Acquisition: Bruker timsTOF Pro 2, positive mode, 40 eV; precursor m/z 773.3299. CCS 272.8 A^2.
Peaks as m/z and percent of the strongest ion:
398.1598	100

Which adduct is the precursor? [2M+Na]+
Neutral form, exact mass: 375.1695
From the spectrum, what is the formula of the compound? C21H21N5O2
Major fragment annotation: 398.1598 C21H21N5NaO2+
